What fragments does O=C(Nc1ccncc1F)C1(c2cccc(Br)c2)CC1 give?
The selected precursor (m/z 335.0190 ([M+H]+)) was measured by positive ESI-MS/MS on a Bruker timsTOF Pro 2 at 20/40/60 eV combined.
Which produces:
| m/z | rel. int. | ion |
|---|---|---|
| 335.019 | 89 | C15H13BrFN2O+ |
| 222.976 | 6 | C10H8BrO+ |
| 194.981 | 9 |  |
| 125.052 | 7 | C6H6FN2+ |
| 116.063 | 100 |  |
| 115.055 | 30 |  |
| 114.036 | 10 |  |
| 113.052 | 3 | C5H6FN2+ |
Collision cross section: 170.7
